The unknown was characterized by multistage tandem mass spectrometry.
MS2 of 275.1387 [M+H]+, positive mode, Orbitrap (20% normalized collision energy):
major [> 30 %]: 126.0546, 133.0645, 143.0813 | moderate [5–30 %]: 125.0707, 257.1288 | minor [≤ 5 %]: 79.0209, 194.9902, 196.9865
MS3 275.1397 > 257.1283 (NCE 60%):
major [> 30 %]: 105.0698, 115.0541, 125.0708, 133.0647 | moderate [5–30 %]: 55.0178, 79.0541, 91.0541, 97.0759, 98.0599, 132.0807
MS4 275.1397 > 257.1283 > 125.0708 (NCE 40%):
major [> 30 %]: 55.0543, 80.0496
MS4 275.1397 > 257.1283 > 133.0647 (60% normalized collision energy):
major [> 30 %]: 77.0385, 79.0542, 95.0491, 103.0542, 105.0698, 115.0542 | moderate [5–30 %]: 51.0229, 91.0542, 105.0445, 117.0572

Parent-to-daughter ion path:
C15H19N2O3+ -(H2O)-> C15H17N2O2+ -(C9H8O)-> C6H9N2O+
C15H19N2O3+ -(H2O)-> C15H17N2O2+ -(C6H8N2O)-> C9H9O+
Question: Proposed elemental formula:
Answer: C15H18N2O3
Question: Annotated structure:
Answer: O=C1CC(C(=O)NC2c3ccccc3CC2O)CCN1
